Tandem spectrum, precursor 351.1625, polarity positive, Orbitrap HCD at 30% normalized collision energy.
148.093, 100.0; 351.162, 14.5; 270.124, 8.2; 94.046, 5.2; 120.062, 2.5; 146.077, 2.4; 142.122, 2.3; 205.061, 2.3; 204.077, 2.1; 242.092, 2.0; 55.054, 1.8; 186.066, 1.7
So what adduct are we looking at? [M+H]+. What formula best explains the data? C17H20F2N4O2. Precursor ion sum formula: C17H21F2N4O2+. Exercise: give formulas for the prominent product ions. 270.124 C15H16N3O2+, 148.093 C7H12F2N+, 94.046 C3H6F2N+. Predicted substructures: amide; tertiary amine; pyridine; piperidine. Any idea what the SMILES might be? N(C(=O)c1coc(-c2ccnc(C)c2)n1)C1CCN(CC(F)F)CC1.
